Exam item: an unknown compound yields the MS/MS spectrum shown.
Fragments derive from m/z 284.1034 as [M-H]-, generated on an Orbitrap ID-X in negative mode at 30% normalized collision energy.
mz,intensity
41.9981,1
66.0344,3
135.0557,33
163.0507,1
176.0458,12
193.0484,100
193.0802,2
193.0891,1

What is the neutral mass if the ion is [M-H]-? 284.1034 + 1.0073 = 285.1107 Da.
5 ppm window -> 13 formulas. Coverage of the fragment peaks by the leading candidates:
C11H19F3NO2P +0.4 ppm, 76%
C10H16ClN7O +0.7 ppm, 98%
C15H15N3O3 -2.3 ppm, 99%
C7H17ClFN7O2 -3.3 ppm, 77%
C8H15N9OS -4.7 ppm, 98%
Tie-break: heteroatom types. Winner C15H15N3O3 (-2.3 ppm, RDBE 10); runner-up C10H16ClN7O needs more element kinds.
Fragment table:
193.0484 C8H7N3O3-, loss of C7H7
176.0458 C8H6N3O2-, loss of C7H8O
135.0557 C7H7N2O-, loss of C8H7NO2
Q: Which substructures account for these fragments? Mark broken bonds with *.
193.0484 *ONC(=O)c1cnc(C2CC2)[nH]c1=O
176.0458 *NC(=O)c1cnc(C2CC2)[nH]c1=O
135.0557 *c1cnc(C2CC2)[nH]c1=O
Assigned: N-(benzyloxy)-2-cyclopropyl-6-oxo-1,6-dihydropyrimidine-5-carboxamide / C15H15N3O3 / O=C(NOCc1ccccc1)c1cnc(C2CC2)[nH]c1=O
